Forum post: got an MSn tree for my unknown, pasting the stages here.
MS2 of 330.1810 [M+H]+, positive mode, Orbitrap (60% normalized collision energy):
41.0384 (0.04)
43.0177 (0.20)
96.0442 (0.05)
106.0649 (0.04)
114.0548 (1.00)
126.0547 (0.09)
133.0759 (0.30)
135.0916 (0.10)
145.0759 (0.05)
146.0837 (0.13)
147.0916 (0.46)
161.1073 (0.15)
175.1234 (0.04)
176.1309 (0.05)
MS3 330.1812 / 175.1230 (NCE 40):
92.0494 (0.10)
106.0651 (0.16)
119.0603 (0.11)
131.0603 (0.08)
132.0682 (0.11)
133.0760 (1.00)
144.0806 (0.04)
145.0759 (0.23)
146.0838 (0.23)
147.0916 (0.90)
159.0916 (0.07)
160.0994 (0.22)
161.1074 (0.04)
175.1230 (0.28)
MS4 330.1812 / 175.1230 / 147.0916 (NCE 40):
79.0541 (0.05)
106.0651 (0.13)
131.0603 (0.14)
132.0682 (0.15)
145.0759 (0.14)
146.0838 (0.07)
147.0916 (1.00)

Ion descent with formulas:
C18H24N3O3+, minus C7H9NO3 gives C11H15N2+, minus C2H4 gives C9H11N2+
State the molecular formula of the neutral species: C18H23N3O3. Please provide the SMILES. Cc1cc(COCC(=O)N2c3ccccc3N(C)CCC2C)no1.
